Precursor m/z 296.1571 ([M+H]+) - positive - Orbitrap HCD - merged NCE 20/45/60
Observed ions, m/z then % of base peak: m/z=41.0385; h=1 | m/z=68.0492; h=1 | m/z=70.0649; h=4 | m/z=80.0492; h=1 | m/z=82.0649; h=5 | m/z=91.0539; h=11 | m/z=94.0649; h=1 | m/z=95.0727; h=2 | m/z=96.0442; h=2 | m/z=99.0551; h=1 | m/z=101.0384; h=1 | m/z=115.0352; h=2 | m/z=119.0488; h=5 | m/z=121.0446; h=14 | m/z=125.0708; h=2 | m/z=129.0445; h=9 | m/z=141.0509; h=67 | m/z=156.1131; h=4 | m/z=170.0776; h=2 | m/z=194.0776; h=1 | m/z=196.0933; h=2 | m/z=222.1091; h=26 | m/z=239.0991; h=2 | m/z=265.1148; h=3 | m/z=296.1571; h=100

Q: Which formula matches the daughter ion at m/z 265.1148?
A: C14H15F2N2O+
Q: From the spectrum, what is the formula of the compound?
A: C15H19F2N3O
Q: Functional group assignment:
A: tertiary amine; urea; benzene ring; piperidine; aryl fluoride
Q: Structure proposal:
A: CN1C(=O)NC2CN(CCc3ccc(F)c(F)c3)CCC21
